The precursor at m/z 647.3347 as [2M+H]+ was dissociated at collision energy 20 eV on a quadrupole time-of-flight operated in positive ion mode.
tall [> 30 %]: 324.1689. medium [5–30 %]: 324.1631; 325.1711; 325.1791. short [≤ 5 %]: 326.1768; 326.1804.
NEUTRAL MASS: 323.1634
FORMULA: C19H21N3O2
FRAGMENTS: 324.1689 C19H22N3O2+
RDBE: 11
